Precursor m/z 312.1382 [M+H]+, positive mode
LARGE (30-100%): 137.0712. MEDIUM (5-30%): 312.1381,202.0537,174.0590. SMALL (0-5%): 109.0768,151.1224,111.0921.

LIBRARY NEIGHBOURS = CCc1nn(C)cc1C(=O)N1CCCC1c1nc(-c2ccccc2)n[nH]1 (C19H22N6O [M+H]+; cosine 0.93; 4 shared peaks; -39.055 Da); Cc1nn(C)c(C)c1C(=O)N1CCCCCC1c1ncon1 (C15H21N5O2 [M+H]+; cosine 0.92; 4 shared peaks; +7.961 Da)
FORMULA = C14H21N3O3S
FRAGMENTS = 202.0537 C8H12NO3S+, 174.0590 C7H12NO2S+, 137.0712 C7H9N2O+
SMILES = C=CCN(C(=O)c1c(C)nn(C)c1C)C1CCS(=O)(=O)C1
INSTRUMENT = Bruker timsTOF Pro 2
COLLISION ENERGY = stepped 20/40/60 eV
CCS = 172.3
